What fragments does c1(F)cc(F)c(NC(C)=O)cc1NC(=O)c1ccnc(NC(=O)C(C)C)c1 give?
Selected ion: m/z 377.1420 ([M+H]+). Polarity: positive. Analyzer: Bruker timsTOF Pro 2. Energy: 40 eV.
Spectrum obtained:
intense: 265.090 [C12H11F2N4O+]	290.075 [C14H10F2N3O2+]	307.100 [C14H13F2N4O2+]
moderate: 93.045 [C5H5N2+]	121.040 [C6H5N2O+]	289.090 [C14H11F2N4O+]
faint: 248.064 [C12H8F2N3O+]	287.094 [C14H12FN4O2+]
CCS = 181.4
